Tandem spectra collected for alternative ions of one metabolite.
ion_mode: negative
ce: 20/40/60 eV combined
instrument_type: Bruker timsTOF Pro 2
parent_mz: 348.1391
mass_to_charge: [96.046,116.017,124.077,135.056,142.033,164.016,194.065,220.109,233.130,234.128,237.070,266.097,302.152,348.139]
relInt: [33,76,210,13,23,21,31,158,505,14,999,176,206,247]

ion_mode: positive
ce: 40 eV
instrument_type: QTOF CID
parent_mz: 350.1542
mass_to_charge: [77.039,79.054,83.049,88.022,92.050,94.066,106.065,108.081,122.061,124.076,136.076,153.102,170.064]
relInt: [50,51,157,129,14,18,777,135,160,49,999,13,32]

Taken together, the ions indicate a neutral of 349.1464 from 348.1391 as [M-H]-; 349.1469 from 350.1542 as [M+H]+.
FORMULA	C17H23N3O3S
FRAGMENTS	from the [M-H]- precursor, 302.152 C16H20N3O3-; 266.097 C12H16N3O2S-; 237.070 C11H13N2O2S-; 220.109 C11H14N3O2-; 124.077 C7H10NO-
SMILES	COc1nc(C)ccc1CNC(=O)C1CSCN1C(=O)C1CCC1
